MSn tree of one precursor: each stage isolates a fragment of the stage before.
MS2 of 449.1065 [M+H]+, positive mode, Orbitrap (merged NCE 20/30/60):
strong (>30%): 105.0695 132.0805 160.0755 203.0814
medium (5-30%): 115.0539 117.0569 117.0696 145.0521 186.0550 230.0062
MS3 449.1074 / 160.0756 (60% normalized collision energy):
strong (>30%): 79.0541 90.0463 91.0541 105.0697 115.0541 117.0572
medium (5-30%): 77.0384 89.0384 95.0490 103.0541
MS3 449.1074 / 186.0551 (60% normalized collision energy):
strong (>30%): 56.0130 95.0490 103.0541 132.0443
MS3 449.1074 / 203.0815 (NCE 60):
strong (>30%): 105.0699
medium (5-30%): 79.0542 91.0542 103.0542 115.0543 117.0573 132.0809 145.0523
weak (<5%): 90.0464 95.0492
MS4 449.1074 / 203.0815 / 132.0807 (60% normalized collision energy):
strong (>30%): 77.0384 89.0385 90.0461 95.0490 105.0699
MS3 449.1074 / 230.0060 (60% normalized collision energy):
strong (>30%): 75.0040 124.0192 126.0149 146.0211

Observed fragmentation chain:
C20H16F3N4O5+, minus C10H6F3N3O4 gives C10H10NO+
C20H16F3N4O5+, minus C9H8F3N3O3 gives C11H8NO2+
C20H16F3N4O5+, minus C9H5F3N2O3 gives C11H11N2O2+, minus C2HNO2 gives C9H10N+
C20H16F3N4O5+, minus C11H13N3O2 gives C9H3F3NO3+
{"formula": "C20H15F3N4O5", "smiles": "CC1(c2ccc(CNC(=O)c3cc4c(C(F)(F)F)cc(=O)[nH]c4o3)cc2)NC(=O)NC1=O"}
